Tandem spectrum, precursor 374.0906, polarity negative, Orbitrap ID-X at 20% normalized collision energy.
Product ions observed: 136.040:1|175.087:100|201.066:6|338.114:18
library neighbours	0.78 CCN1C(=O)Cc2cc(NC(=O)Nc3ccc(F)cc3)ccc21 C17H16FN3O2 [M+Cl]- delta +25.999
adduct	[M+Cl]-
neutral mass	339.1219
candidate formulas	C18H17N3O4 (-2.1 ppm), C10H19ClFN7O3 (-2.9 ppm), C13H20F3N3O2S (-4.8 ppm); 33 CHNOPSFCl formulas within 5 ppm
formula	C18H17N3O4
fragments	338.114 C18H16N3O4-
neutral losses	ClH (hydrogen chloride) to 338.114
smiles	CNC(=O)C1Cc2ccccc2N1C(=O)Nc1ccc2c(c1)OCO2
